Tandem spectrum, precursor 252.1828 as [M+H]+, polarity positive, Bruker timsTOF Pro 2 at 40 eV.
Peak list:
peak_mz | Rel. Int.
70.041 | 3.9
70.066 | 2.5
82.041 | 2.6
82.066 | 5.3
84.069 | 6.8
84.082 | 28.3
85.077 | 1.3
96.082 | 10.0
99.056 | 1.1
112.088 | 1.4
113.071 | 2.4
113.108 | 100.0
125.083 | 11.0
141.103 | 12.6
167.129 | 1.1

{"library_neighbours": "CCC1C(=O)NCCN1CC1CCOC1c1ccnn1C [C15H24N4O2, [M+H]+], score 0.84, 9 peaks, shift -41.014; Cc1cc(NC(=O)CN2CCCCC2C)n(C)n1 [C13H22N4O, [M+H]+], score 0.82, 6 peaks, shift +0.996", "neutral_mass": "251.1746", "formula": "C12H21N5O", "groups": "lactam, tertiary amine, piperazine", "smiles": "CCC1C(=O)NCCN1Cc1ncnn1C(C)C"}
